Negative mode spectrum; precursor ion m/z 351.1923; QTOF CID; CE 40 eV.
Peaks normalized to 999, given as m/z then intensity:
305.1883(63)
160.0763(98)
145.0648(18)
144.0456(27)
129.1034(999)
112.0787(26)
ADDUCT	[M+HCOO]-
FORMULA	C17H26N2O3
GROUPS	amide; methoxy; benzene ring
SMILES	COc1ccccc1C(C)CC(=O)NC(C)C(=O)NC(C)C
